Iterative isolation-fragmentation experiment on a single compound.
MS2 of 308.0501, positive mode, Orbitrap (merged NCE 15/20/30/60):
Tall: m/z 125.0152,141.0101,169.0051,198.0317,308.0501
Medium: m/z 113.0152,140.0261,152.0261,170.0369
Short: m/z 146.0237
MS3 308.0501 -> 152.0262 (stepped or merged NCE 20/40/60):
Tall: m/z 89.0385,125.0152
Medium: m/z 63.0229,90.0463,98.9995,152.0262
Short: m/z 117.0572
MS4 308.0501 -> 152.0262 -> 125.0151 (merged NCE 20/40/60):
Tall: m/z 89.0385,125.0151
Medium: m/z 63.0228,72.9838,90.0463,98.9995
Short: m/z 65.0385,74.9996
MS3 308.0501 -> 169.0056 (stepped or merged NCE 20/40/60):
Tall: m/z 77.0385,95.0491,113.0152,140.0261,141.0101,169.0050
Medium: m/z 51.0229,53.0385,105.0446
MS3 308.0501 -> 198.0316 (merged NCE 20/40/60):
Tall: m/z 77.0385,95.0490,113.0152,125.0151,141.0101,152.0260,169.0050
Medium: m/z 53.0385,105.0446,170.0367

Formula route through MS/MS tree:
C15H15ClNO2S+ -(C7H8O2S)-> C8H7ClN+ -(CHN)-> C7H6Cl+
C15H15ClNO2S+ -(C7H9NS)-> C8H6ClO2+
C15H15ClNO2S+ -(C6H6S)-> C9H9ClNO2+
Adduct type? [M+H]+
Molecular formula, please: C15H14ClNO2S
Which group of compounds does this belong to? Organic acids and derivatives > Carboxylic acids and derivatives
Resolved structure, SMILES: O=C(O)C(c1ccccc1Cl)N1CCc2sccc2C1
Substance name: clopidogrel carboxylic acid
